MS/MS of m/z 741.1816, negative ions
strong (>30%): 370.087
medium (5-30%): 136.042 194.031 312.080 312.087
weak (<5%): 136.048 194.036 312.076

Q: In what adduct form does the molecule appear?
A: [2M-H]-
Q: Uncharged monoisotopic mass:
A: 371.0940
Q: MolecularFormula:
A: C18H17N3O4S
Q: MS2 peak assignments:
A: 136.042 C7H6NO2-
Q: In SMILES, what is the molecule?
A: O=C(N)c1ccc(OCC(=O)Nc2nc(-c3cc(C)oc3C)cs2)cc1
Q: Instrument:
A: Bruker timsTOF Pro 2
Q: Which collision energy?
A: 40 eV
Q: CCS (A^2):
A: 258.1
